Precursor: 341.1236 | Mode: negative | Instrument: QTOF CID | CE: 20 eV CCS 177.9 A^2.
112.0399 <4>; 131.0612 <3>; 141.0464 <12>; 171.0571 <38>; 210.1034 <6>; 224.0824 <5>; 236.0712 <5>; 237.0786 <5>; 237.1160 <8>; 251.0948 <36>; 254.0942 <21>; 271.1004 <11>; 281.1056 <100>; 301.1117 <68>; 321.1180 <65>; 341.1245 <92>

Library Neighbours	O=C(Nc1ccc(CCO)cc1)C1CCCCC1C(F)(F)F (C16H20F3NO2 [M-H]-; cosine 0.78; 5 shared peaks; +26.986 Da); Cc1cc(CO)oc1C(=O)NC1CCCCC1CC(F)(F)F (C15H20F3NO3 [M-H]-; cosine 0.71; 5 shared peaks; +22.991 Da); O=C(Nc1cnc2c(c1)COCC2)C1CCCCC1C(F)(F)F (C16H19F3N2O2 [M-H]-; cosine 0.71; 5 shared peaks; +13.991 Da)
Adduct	[M-H]-
Formula	C15H17F3N4O2
Precursor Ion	C15H16F3N4O2-
Fragments	321.1180 C15H15F2N4O2-, 301.1117 C15H14FN4O2-, 281.1056 C15H13N4O2-, 271.1004 C14H12FN4O-, 254.0942 C14H12N3O2-, 224.0824 C13H10N3O-, 171.0571 C7H8FN2O2-, 112.0399 C5H6NO2-
Groups	amide, tertiary amine, benzene ring, morpholine, imidazole, trifluoromethyl
Smiles	O=C(NCc1nc2ccccc2[nH]1)C1COCCN1CC(F)(F)F
